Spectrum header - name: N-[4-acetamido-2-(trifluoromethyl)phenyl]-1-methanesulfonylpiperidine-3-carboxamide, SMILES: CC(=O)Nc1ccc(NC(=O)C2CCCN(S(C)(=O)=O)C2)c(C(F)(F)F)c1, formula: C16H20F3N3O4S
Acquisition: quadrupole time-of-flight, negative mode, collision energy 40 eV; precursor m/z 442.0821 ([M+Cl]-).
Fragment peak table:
abundant (30-100%) | 328.128
less abundant (5-30%) | 197.044,217.060,266.113,268.112,326.114
low abundance (0-5%) | 299.100,308.119,406.100
CCS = 276.8
